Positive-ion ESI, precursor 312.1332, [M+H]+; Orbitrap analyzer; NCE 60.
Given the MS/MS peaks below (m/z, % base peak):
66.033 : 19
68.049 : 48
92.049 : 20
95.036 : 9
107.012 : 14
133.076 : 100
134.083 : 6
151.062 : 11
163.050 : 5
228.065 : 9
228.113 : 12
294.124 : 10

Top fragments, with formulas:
228.113 C13H14N3O+, 151.062 C8H9NO2+, 133.076 C8H9N2+, 107.012 C6H3O2+, 92.049 C6H6N+
Which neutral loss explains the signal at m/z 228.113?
C4H4O2
Molecular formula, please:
C17H17N3O3
What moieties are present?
amide, benzene ring, pyrimidine
Translate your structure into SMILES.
Cc1cc(C(=O)Nc2ccc3c(c2)OCCO3)nc(C2CC2)n1
Name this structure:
2-Cyclopropyl-N-(2,3-dihydro-1,4-benzodioxin-6-yl)-6-methylpyrimidine-4-carboxamide
